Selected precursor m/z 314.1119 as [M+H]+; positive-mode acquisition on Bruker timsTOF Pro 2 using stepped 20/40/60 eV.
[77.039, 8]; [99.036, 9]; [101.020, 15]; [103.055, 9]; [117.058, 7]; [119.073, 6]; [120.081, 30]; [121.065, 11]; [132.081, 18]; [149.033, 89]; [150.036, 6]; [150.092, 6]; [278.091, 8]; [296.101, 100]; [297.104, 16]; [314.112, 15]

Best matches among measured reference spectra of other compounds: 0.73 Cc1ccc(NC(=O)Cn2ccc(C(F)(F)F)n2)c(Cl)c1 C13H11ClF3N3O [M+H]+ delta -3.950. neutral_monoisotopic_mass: 313.1038. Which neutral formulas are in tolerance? C10H24N3O2PS2 (-0.4 ppm), C15H18F2NO2P (+1.0 ppm), C14H14F3N3O2 (+2.6 ppm), C9H15ClF3N7 (+5.3 ppm), C12H22F2NO2PS (-9.8 ppm); 46 CHNOPSFCl formulas within 10 ppm. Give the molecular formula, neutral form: C14H14F3N3O2. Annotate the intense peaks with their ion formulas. 296.101 C14H13F3N3O+, 149.033 C5H4F3N2+, 121.065 C8H9O+. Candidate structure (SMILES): O=C(Cn1ccc(C(F)(F)F)n1)Nc1ccc(CCO)cc1.
